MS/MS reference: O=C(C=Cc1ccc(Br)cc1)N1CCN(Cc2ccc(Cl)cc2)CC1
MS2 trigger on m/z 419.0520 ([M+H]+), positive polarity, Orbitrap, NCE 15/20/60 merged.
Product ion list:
- LARGE (above 30% of base peak): 102.0464 [C8H6+], 125.0153 [C7H6Cl+], 180.9650 [C8H6Br+], 208.9598 [C9H6BrO+], 211.0998 [C11H16ClN2+]
- MEDIUM (5-30%): 113.0709 [C5H9N2O+], 130.0414, 419.0518 [C20H21BrClN2O+]
- SMALL (below 5%): 85.0760 [C4H9N2+]
